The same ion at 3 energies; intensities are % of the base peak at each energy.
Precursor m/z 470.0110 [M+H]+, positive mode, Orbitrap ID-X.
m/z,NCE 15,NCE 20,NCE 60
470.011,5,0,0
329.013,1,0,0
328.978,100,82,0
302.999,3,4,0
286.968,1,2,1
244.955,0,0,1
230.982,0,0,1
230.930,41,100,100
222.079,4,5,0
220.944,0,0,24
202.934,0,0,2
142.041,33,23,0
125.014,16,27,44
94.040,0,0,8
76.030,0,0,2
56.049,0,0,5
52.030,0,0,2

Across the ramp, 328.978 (C11H10IN2O2+) is the base peak at the low end and 230.930 (C7H4IO+) at the high end.
Q: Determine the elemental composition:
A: C18H17ClIN3O2
Q: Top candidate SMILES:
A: CC(CC(=O)NCc1ccc(Cl)cc1)=NNC(=O)c1cccc(I)c1
